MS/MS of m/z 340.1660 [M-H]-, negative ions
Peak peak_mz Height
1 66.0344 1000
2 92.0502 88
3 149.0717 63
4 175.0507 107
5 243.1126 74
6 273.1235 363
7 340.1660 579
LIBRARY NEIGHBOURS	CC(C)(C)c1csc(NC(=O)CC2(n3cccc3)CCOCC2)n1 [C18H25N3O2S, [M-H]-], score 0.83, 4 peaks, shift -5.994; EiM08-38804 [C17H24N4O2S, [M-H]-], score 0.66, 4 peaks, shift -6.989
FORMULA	C19H23N3O3
PRECURSOR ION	C19H22N3O3-
FRAGMENTS	273.1235 C15H17N2O3-; 175.0507 C9H7N2O2-; 66.0344 C4H4N-
GROUPS	amide, benzene ring
SMILES	c1ccn(C2(CC(=O)Nc3cccc(C(=O)NC)c3)CCOCC2)c1
NAME	N-methyl-3-({[4-(1H-pyrrol-1-yl)tetrahydro-2H-pyran-4-yl]acetyl}amino)benzamide
INSTRUMENT	Orbitrap ID-X
COLLISION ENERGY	merged NCE 20/30/60
